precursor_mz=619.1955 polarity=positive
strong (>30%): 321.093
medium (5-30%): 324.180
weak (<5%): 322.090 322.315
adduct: [2M+Na]+
formula: C13H13F3N4O
precursor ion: C26H26F6N8NaO2+
fragments: 321.093 C13H13F3N4NaO+
instrument: Bruker timsTOF Pro 2
collision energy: 40 eV
